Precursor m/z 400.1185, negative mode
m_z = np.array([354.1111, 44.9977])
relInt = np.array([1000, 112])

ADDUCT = [M+HCOO]-
FORMULA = C18H18ClN5O
FRAGMENTS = 354.1111 C18H17ClN5O-
CLASS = Benzenoids > Benzene and substituted derivatives > Aniline and substituted anilines
GROUPS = alcohol; aniline nitrogen; benzene ring; pyridine; pyrimidine; aryl chloride
SMILES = OCCCNc1cc(-c2ccnc(Nc3cccc(Cl)c3)n2)ccn1
INSTRUMENT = Orbitrap ID-X
COLLISION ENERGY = 20% (normalized)
